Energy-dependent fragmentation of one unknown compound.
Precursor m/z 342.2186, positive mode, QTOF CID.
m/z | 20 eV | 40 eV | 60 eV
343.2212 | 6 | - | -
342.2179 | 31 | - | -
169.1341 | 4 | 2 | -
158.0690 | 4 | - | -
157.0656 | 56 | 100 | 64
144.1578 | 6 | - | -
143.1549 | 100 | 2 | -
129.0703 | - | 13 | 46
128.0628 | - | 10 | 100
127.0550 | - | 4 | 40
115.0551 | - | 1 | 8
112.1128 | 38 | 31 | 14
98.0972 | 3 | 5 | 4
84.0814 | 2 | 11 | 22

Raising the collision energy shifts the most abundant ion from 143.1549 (C8H19N2+) to 128.0628 (C10H8+).
1. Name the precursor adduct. [M+H]+
2. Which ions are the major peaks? 157.0656 C11H9O+; 143.1549 C8H19N2+; 129.0703 C10H9+; 128.0628 C10H8+; 127.0550 C10H7+; 112.1128 C7H14N+; 84.0814 C5H10N+
3. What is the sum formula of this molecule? C20H27N3O2
4. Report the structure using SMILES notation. C(NC(=O)N(C)CC1(N(C)C)CCC1)(c1ccccc1)c1ccco1
